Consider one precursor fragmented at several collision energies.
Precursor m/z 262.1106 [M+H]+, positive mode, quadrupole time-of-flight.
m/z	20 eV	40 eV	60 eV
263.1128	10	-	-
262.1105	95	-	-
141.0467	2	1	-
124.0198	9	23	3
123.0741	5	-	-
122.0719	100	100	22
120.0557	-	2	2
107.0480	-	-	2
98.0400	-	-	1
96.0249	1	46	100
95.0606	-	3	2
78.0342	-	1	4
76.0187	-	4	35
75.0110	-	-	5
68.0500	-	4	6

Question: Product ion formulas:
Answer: 124.0198 C6H3FNO+, 96.0249 C5H3FN+, 76.0187 C5H2N+
Question: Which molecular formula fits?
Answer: C12H12FN5O
Question: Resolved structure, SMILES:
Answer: O=C(NC1CCCn2ncnc21)c1cncc(F)c1
Question: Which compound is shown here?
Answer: 5-fluoro-N-{5H,6H,7H,8H-[1,2,4]triazolo[1,5-a]pyridin-8-yl}pyridine-3-carboxamide
